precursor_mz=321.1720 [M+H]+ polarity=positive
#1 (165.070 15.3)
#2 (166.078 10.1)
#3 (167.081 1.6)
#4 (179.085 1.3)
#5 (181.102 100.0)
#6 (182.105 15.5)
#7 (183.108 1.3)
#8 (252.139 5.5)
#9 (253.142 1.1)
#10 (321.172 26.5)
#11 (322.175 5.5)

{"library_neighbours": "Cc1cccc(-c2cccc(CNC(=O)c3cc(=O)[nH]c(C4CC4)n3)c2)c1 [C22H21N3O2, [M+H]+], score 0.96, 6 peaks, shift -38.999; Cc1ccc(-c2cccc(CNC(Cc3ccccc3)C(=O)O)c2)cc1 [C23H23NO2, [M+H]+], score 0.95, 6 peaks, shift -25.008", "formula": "C19H20N4O", "fragments": "252.139 C17H18NO+; 181.102 C14H13+; 166.078 C13H10+; 165.070 C13H9+", "groups": "amide; benzene ring", "smiles": "Cc1cccc(-c2ccc(CNC(=O)CCn3cncn3)cc2)c1", "instrument": "Bruker timsTOF Pro 2", "collision_energy": "stepped 20/40/60 eV", "ccs": "173.2"}
